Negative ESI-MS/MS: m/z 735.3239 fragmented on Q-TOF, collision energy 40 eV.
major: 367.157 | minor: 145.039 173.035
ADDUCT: [2M-H]-
NEUTRAL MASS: 368.1649
FORMULA: C20H21FN4O2
